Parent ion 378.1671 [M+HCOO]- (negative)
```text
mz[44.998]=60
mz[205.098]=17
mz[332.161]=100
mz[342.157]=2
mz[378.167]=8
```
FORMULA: C17H23N3O4
RDBE: 8
SMILES: COC(=O)N1CCc2ccc(NC(=O)NC3CCOCC3)cc2C1
INSTRUMENT: Orbitrap ID-X
COLLISION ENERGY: 15% (normalized)
